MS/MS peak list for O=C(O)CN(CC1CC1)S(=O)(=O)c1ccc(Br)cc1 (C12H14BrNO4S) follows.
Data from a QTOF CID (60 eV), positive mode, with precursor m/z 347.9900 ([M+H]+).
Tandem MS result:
# ProductMz	I [%]	Ion
68.0505	2	C4H6N+
74.0149	2	C6H2+
76.0311	6	C6H4+
154.9497	100	C6H4Br+
182.9560	6
